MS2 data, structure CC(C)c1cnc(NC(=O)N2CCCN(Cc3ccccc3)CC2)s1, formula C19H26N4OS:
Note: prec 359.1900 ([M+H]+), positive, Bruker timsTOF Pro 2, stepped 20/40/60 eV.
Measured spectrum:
91.0550 <246> C7H7+
99.0925 <25> C5H11N2+
126.0253 <21> C5H6N2S+
126.9971 <35> C4H3N2OS+
153.0127 <21> C6H5N2OS+
154.0203 <90> C6H6N2OS+
169.0441 <610> C7H9N2OS+
191.1553 <999> C12H19N2+
